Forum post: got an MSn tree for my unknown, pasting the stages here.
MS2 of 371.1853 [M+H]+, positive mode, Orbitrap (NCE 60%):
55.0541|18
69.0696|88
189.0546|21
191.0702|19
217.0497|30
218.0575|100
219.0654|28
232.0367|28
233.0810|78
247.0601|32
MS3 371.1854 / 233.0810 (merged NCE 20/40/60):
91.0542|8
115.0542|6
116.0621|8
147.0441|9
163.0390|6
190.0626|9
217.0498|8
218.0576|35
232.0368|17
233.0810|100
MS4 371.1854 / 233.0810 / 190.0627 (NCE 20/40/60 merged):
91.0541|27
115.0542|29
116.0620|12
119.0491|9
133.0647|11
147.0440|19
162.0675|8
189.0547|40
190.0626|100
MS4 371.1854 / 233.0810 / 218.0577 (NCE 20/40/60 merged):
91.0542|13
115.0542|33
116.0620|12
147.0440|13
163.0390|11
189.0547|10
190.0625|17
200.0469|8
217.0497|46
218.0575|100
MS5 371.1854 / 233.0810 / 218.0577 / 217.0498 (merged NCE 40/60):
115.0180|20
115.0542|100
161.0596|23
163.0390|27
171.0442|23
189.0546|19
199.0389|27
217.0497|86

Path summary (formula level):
C22H27O5+, minus C9H14O gives C13H13O4+, minus C2H3O gives C11H10O3+
C22H27O5+, minus C9H14O gives C13H13O4+, minus CH3 gives C12H10O4+, minus H gives C12H9O4+
Which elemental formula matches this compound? C22H26O5. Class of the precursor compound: Naphthofurans. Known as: Furaquinocin C. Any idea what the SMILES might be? COC1=C(C)C(=O)c2c(cc(O)c3c2OC(C)C3(C)CCC=C(C)C)C1=O.
